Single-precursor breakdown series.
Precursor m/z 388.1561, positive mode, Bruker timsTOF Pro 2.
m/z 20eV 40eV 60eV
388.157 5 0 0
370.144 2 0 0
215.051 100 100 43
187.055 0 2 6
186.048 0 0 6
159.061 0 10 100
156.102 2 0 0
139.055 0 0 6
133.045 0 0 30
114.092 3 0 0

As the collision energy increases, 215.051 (C13H8FO2+) gives way to 159.061 (C11H8F+) as the dominant ion.
{"adduct": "[M+H]+", "fragments": "215.051 C13H8FO2+, 159.061 C11H8F+", "formula": "C21H22FNO5", "smiles": "O=C(O)CCN(C(=O)c1ccc(Oc2cccc(F)c2)cc1)C1CCOCC1", "name": "3-{1-[4-(3-fluorophenoxy)phenyl]-N-(oxan-4-yl)formamido}propanoic acid"}
